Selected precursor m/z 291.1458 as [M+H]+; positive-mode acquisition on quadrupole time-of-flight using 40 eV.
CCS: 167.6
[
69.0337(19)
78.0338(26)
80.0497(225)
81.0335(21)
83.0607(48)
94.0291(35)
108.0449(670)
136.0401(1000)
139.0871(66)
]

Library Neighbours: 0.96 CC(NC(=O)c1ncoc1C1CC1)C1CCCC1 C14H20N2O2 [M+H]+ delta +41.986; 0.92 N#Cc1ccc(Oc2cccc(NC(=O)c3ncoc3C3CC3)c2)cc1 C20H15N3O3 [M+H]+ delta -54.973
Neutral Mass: 290.1379
Candidate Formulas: C9H21F3N4OS (-1.0 ppm), C14H18N4O3 (+2.2 ppm), C12H23N2O4P (-3.5 ppm), C9H19ClN8O (+5.1 ppm), C13H22O7 (+6.8 ppm); 18 CHNOPSFCl formulas within 10 ppm
Formula: C14H18N4O3
Smiles: CCc1nc(C(C)(C)NC(=O)c2ncoc2C2CC2)no1
